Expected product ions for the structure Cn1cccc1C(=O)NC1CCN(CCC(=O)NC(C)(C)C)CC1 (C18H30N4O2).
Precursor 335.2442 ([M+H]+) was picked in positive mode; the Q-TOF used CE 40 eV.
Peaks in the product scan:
- MAJOR: 108.0448 [C6H6NO+]
- MODERATE: 177.1029 [C10H13N2O+] 220.1448 [C12H18N3O+]
CCS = 194.5
